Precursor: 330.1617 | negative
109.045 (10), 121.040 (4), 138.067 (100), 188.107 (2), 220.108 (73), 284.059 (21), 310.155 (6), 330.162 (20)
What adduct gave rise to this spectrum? [M-H]-
Proposed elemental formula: C18H22FN3O2
What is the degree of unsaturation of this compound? 9
Which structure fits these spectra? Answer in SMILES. O=C(CCc1cnc[nH]1)N1CCC(O)(Cc2ccccc2F)CC1
Substance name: 1-{4-[(2-fluorophenyl)methyl]-4-hydroxypiperidin-1-yl}-3-(1H-imidazol-4-yl)propan-1-one
Instrument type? Orbitrap ID-X
Which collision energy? NCE 15
